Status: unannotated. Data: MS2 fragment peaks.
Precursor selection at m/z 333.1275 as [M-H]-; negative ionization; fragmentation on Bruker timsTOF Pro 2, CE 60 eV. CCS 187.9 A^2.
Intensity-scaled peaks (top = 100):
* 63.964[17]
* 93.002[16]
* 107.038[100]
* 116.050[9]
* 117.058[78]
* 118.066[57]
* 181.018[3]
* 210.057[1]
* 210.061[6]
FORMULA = C17H22N2O3S
SMILES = CCS(=O)(=O)Nc1ccc(C(C)Nc2ccccc2OC)cc1
